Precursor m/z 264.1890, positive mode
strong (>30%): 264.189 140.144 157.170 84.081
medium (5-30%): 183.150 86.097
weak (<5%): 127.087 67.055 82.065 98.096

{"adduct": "[M+H]+", "formula": "C12H23F2N3O", "fragments": "157.170 C9H21N2+; 140.144 C9H18N+; 84.081 C5H10N+", "smiles": "CC(C)CN1CCCC1CNC(=O)NCC(F)F", "instrument": "Bruker timsTOF Pro 2", "collision_energy": "20/40/60 eV combined", "ccs": "157.7"}
